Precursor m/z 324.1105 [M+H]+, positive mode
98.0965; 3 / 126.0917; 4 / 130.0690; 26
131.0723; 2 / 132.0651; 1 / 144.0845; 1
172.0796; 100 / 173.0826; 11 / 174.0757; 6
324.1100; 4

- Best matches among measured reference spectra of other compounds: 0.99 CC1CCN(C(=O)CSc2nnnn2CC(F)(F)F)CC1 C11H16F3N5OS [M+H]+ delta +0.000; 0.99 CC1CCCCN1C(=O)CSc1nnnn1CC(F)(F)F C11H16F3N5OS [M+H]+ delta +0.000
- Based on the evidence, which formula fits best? C11H16F3N5OS
- Main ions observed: 172.0796 C8H14NOS+, 130.0690 C6H12NS+, 126.0917 C7H12NO+
- Loss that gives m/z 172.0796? C3H3F3N4
- What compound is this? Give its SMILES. CC1CCCN(C(=O)CSc2nnnn2CC(F)(F)F)C1
- Instrument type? Bruker timsTOF Pro 2
- CE: 20 eV
- CCS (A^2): 167.4
